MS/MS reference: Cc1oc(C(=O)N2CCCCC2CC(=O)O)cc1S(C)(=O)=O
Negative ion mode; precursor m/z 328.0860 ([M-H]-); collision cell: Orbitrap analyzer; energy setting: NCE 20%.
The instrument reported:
78.9861 / 8 CH3O2S-,
159.0123 / 100 C6H7O3S-,
284.0961 / 95 C13H18NO4S-,
328.0861 / 83 C14H18NO6S-
